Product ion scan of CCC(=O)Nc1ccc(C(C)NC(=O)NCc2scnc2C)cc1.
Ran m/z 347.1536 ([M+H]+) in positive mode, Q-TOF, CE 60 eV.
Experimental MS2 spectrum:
77.039;5 <C6H5+>
91.055;2 <C7H7+>
93.058;4 <C6H7N+>
93.071;4
94.066;5 <C6H8N+>
100.022;3 <C4H6NS+>
103.055;12 <C8H7+>
112.022;3 <C5H6NS+>
113.030;4 <C5H7NS+>
118.066;3 <C8H8N+>
119.074;3 <C8H9N+>
120.082;100 <C8H10N+>
155.029;7 <C6H7N2OS+>
CCS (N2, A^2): 172.8
